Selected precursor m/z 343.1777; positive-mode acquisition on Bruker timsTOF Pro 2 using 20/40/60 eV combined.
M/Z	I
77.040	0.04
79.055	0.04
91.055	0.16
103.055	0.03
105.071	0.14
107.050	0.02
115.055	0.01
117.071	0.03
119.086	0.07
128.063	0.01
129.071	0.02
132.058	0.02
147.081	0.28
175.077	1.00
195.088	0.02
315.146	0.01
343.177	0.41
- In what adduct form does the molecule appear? [M+H]+
- Molecule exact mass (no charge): 342.1692
- Best-fit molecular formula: C18H22N4O3
- The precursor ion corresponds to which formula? C18H23N4O3+
- Fragment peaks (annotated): 175.077 C11H11O2+, 147.081 C10H11O+, 119.086 C9H11+, 105.071 C8H9+, 103.055 C8H7+, 91.055 C7H7+, 79.055 C6H7+, 77.040 C6H5+
- In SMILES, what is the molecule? Cn1cnnc1C1CN(C(=O)c2cc(C3CC3)oc2C2CC2)CCO1
